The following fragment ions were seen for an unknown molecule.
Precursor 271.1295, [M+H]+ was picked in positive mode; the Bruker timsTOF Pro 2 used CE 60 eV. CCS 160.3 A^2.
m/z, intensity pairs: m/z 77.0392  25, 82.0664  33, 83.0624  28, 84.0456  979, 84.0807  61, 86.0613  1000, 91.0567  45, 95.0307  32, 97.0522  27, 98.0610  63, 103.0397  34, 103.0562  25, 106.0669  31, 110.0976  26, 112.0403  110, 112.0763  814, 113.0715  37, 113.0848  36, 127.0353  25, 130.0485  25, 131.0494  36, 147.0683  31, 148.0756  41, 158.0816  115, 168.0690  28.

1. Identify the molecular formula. C12H18N2O5
2. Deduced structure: CCN1CC(C(=O)N2CCOC(C(=O)O)C2)CC1=O
